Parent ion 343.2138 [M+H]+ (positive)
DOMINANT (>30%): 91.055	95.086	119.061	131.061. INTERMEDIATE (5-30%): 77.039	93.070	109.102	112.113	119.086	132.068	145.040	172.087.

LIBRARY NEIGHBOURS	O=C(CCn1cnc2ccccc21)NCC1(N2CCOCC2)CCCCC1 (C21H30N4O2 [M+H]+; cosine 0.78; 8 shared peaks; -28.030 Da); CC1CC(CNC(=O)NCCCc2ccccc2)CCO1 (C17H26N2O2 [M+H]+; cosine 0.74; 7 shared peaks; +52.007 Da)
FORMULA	C19H26N4O2
FRAGMENTS	119.061 C7H7N2+, 95.086 C7H11+, 91.055 C7H7+
RDBE	9
SMILES	NC(=O)CC(NC(=O)CCn1cnc2ccccc21)C1CCCCC1
INSTRUMENT	Bruker timsTOF Pro 2
COLLISION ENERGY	60 eV
CCS	184.1
